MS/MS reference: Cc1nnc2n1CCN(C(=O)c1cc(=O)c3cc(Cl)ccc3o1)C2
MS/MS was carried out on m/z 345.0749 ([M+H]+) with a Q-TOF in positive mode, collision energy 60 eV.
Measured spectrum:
84.055 [4] / 94.029 [13] / 95.013 [5] / 96.056 [16] / 96.985 [3] / 110.070 [4] / 123.000 [100] / 135.000 [4] / 137.082 [6] / 138.994 [3] / 154.990 [9] / 160.054 [3] / 162.055 [66] / 179.998 [4] / 189.065 [10] / 195.022 [31] / 205.005 [5] / 207.022 [5] / 222.034 [4]
